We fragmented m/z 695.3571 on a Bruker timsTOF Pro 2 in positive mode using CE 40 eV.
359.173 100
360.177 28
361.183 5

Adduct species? [2M+Na]+. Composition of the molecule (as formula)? C21H24N2O2.
